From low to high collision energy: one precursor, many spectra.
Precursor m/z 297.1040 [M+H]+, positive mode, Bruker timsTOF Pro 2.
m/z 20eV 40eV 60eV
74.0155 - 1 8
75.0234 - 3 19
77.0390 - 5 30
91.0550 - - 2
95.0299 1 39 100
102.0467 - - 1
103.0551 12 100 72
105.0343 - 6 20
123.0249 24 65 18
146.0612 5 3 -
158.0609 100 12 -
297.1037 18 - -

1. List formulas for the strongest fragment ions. 123.0249 C7H4FO+, 95.0299 C6H4F+, 77.0390 C6H5+, 75.0234 C6H3+
2. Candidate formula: C17H13FN2O2
3. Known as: 3-fluoro-N-[(5-phenyl-1,3-oxazol-2-yl)methyl]benzamide
4. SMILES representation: O=C(NCc1ncc(-c2ccccc2)o1)c1cccc(F)c1
